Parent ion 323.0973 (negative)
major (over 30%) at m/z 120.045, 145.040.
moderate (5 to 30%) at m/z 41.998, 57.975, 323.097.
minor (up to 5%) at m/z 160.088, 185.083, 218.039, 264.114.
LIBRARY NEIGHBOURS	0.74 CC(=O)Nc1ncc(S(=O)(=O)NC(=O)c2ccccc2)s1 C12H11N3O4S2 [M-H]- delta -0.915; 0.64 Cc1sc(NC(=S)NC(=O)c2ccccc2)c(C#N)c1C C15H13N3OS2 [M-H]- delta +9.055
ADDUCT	[M-H]-
FORMULA	C17H16N4OS
FRAGMENTS	120.045 C7H6NO-, 57.975 CNS-, 41.998 CNO-
DIAGNOSTIC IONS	41.998 = cyanate
GROUPS	amide, aniline nitrogen, benzene ring
SMILES	O=C(NC(=S)NC1=NN(c2ccccc2)CC1)c1ccccc1
INSTRUMENT	Orbitrap ID-X
COLLISION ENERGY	NCE 30%
